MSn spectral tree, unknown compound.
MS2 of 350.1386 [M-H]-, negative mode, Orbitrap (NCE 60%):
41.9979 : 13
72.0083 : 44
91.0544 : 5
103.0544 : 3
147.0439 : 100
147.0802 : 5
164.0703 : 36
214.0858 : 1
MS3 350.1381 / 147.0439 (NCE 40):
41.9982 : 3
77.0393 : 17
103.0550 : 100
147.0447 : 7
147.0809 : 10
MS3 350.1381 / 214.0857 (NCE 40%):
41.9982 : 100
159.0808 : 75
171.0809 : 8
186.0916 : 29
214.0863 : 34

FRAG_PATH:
C21H20NO4-, minus C8H8O2 gives C13H12NO2-
Question: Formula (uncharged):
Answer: C21H21NO4
Question: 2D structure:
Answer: O=C(O)C(Cc1ccccc1)NC(=O)Cc1coc2cc(C)c(C)cc12
